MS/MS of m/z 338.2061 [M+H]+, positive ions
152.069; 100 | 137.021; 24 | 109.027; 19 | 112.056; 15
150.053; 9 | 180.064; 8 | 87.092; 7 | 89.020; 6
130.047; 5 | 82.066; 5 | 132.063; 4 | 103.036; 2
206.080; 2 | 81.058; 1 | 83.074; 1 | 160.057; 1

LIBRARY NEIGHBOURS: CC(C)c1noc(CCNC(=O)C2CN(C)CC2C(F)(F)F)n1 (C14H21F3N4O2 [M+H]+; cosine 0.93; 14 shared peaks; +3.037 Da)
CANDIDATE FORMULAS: C15H26F3N3O2 (+3.3 ppm), C17H27N3O4 (-4.0 ppm), C10H24F5N7 (-7.4 ppm); 25 CHNOPSFCl formulas within 10 ppm
FORMULA: C15H26F3N3O2
SMILES: CN1CC(C(=O)N2CCN(C(C)(C)CO)CC2)C(C(F)(F)F)C1
INSTRUMENT: Bruker timsTOF Pro 2
COLLISION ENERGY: 60 eV
CCS: 176.7
